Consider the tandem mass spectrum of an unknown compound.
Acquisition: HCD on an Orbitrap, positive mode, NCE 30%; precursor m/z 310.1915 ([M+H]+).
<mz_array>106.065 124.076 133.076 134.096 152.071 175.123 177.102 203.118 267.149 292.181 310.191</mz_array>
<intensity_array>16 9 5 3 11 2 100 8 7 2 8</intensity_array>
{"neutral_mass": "309.1841", "precursor_ion": "C19H24N3O+", "fragments": "203.118 C12H15N2O+; 177.102 C10H13N2O+; 106.065 C7H8N+", "formula": "C19H23N3O", "rdbe": "10", "groups": "amide, aniline nitrogen, benzene ring, pyridine, piperazine", "smiles": "CCc1cccnc1C(=O)N1CCN(c2cccc(C)c2)CC1"}
